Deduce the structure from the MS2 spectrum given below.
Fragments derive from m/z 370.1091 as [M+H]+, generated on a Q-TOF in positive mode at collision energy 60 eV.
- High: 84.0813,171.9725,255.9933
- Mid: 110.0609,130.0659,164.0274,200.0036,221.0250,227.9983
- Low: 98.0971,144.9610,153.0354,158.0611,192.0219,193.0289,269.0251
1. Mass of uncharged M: 369.1011
2. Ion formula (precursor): C17H22Cl2N3O2+
3. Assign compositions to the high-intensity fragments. 255.9933 C11H8Cl2NO2+; 227.9983 C10H8Cl2NO+; 200.0036 C9H8Cl2N+; 192.0219 C10H7ClNO+; 171.9725 C7H4Cl2N+; 164.0274 C9H7ClN+; 110.0609 C6H8NO+; 84.0813 C5H10N+
4. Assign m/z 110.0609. C6H8NO+
5. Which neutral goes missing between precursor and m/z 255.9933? C6H14N2
6. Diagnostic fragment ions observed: 84.0813 = tetrahydropyridinium (piperidine type)
7. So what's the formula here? C17H21Cl2N3O2
8. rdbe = 8
9. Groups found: amide, lactam, secondary amine, benzene ring, piperidine, aryl chloride
10. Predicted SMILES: C1CCC(NC)CN1C(=O)C1CCN(c2cc(Cl)ccc2Cl)C1=O
